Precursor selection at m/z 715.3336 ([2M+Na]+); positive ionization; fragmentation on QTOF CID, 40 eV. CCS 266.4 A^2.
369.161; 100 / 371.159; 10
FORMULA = C19H26N2O2S
